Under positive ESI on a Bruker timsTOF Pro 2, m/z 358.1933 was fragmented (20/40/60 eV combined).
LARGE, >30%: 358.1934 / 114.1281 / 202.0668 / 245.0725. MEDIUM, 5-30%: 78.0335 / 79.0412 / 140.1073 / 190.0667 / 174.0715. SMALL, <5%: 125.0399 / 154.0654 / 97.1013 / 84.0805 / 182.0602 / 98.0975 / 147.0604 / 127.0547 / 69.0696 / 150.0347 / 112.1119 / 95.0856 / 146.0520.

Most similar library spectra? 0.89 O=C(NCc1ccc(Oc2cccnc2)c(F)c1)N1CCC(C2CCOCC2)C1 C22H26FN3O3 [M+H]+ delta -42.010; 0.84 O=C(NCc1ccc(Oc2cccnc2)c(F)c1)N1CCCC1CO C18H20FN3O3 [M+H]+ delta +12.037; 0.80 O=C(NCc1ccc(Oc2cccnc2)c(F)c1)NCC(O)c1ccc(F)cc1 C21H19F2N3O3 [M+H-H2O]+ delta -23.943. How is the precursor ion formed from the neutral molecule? [M+H]+. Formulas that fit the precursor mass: C20H24FN3O2 (+2.2 ppm), C10H22F3N9O2 (+3.3 ppm), C18H32NO2PS (-8.7 ppm); 47 CHNOPSFCl formulas within 10 ppm. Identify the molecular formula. C20H24FN3O2. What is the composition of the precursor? C20H25FN3O2+. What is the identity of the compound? N-{[3-fluoro-4-(pyridin-3-yloxy)phenyl]methyl}-4-methylazepane-1-carboxamide. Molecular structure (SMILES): CC1CCCN(C(=O)NCc2ccc(Oc3cccnc3)c(F)c2)CC1.
